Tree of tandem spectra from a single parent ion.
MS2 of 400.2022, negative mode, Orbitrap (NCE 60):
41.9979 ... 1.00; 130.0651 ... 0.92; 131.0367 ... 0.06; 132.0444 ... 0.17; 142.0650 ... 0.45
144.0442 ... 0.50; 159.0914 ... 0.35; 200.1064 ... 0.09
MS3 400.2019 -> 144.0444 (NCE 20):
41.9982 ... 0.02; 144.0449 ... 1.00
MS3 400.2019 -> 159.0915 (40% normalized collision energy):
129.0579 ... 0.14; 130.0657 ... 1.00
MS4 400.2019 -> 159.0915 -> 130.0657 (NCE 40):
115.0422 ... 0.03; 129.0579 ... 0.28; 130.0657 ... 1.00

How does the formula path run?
C25H26N3O2- -(C16H20N2O)-> C9H6NO-
adduct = [M-H]-
formula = C25H27N3O2
class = Organic acids and derivatives > Carboxylic acids and derivatives > Amino acids, peptides, and analogues
smiles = C(C)(C)CC(C(=O)N1CCc2[nH]c3ccccc3c2C1)N1Cc2ccccc2C1=O
